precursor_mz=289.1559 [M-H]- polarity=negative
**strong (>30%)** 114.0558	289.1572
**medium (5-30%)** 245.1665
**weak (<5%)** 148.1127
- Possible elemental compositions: C16H22N2O3 (+0.5 ppm), C11H22F4N2O2 (+4.9 ppm), C15H27ClO3 (-5.8 ppm), C16H25ClF2 (+6.5 ppm), C14H21F3N2O (+8.9 ppm); 15 CHNOPSFCl formulas within 10 ppm
- Proposed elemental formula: C16H22N2O3
- Ion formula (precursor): C16H21N2O3-
- Annotated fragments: 245.1665 C15H21N2O-; 114.0558 C5H8NO2-
- Inferred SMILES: C1CC(C(=O)O)CN1C(=O)C(c1ccccc1)N(C)CC
- MS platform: Bruker timsTOF Pro 2
- Which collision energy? 20/40/60 eV combined
- Collision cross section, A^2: 176.7
